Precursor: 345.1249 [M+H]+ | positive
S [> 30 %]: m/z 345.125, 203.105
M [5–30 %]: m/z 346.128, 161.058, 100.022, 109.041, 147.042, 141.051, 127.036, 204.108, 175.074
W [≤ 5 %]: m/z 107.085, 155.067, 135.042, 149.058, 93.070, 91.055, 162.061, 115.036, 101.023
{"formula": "C16H19F3N2OS", "fragments": "203.105 C11H14F3+, 161.058 C8H8F3+, 147.042 C7H6F3+, 141.051 C8H7F2+, 100.022 C4H6NS+", "smiles": "Cc1nscc1C(=O)NC12CC3CC(C1)CC(C(F)(F)F)(C3)C2", "instrument": "Bruker timsTOF Pro 2", "collision_energy": "stepped 20/40/60 eV", "ccs": "183.6"}
